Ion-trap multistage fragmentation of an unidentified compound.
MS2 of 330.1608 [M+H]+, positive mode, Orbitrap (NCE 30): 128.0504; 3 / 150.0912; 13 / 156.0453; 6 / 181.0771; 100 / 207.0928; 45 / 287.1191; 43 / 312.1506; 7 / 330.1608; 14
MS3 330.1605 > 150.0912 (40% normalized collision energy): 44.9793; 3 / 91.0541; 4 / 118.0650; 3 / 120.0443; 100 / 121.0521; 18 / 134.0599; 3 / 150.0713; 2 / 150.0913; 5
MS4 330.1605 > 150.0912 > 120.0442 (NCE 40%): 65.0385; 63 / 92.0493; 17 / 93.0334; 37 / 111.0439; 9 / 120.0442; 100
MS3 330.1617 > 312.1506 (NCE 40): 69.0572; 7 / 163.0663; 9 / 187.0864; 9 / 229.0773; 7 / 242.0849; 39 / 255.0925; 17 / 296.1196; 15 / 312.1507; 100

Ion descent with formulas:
C18H21FN3O2+ -(C9H9FN2O)-> C9H12NO+ -(C2H6)-> C7H6NO+
C18H21FN3O2+ -(H2O)-> C18H19FN3O+
formula: C18H20FN3O2
smiles: COc1ccccc1N1CCN(C(=O)c2ccc(F)c(C)n2)CC1
